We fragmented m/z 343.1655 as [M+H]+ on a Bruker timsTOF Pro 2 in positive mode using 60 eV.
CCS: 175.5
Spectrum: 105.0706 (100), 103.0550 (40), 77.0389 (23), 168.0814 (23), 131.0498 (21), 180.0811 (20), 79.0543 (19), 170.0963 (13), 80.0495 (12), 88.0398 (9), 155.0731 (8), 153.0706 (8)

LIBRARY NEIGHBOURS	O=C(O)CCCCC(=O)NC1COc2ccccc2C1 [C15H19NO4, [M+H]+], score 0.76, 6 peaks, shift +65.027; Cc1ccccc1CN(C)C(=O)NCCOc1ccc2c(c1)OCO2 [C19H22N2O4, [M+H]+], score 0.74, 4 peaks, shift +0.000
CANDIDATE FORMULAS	C19H22N2O4 (+0.8 ppm), C16H29ClF2OS (-3.9 ppm), C13H31N2O2PS2 (+5.2 ppm), C11H27ClN6O2S (-6.6 ppm); 58 CHNOPSFCl formulas within 10 ppm
FORMULA	C19H22N2O4
DIAGNOSTIC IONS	77.0389 = phenyl
SMILES	C1C(CC(=O)O)OCCN1C(=O)c1cccn1CCc1ccccc1
